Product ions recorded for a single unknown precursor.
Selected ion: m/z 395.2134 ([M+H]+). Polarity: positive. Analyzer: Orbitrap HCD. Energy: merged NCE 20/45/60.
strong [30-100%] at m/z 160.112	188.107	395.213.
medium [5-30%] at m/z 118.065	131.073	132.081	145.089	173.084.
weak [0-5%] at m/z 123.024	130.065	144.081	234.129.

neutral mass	394.2057
precursor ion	C24H28FN2O2+
fragments	188.107 C12H14NO+; 173.084 C11H11NO+; 160.112 C11H14N+; 145.089 C10H11N+; 118.065 C8H8N+
formula	C24H27FN2O2
rdbe	12
class	Organooxygen compounds / Carbonyl compounds
groups	lactam, ketone, tertiary amine, benzene ring, piperidine, aryl fluoride
smiles	CC1(C)C(=O)N(CCN2CCC(C(=O)c3ccc(F)cc3)CC2)c2ccccc21
